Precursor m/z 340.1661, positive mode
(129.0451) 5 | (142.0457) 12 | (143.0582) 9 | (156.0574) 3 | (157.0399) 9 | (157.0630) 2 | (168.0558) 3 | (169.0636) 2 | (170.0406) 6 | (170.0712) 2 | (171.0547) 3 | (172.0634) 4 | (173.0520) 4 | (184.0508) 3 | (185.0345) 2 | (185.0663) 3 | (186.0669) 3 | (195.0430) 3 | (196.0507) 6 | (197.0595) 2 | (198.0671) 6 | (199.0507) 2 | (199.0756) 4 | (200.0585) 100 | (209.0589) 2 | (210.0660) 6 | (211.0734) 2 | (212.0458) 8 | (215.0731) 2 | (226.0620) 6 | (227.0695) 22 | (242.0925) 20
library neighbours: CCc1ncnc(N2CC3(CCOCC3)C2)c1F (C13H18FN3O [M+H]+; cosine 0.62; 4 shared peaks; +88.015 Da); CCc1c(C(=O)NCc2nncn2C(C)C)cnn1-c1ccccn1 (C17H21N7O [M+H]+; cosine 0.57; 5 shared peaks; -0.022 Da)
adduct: [M+H]+
candidate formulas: C19H21N3O3 (+1.6 ppm), C16H22FN3O4 (-1.8 ppm), C15H25F3NO2P (+3.9 ppm), C13H26ClN3O5 (+8.0 ppm); 44 CHNOPSFCl formulas within 10 ppm
formula: C19H21N3O3
smiles: COc1cc(OC)c2ncc(C#N)c(N3CCC4OCCC4C3)c2c1
instrument: Bruker timsTOF Pro 2
collision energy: 60 eV
ccs: 180.9
